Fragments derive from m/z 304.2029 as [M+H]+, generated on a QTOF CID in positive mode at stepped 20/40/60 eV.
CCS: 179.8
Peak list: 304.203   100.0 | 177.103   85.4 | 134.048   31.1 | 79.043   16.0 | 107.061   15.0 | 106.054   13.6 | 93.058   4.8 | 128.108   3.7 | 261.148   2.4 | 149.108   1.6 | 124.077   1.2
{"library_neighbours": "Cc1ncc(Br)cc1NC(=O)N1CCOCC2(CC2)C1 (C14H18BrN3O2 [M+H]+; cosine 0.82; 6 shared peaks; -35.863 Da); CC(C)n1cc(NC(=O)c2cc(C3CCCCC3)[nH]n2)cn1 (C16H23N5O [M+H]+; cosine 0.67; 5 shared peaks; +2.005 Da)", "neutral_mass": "303.1947", "candidate_formulas": "C15H30NO3P (-2.3 ppm), C16H30ClNO2 (-2.9 ppm), C17H25N3O2 (+3.1 ppm), C12H25F4N3O (+7.4 ppm), C14H26F5N (-9.6 ppm); 11 CHNOPSFCl formulas within 10 ppm", "formula": "C17H25N3O2", "fragments": "177.103 C10H13N2O+, 134.048 C7H6N2O+, 79.043 C5H5N+", "rdbe": "7", "name": "3-cyclopropyl-N-[2-methyl-1-(pyridin-4-yl)propyl]morpholine-4-carboxamide", "smiles": "CC(C)C(NC(=O)N1CCOCC1C1CC1)c1ccncc1"}
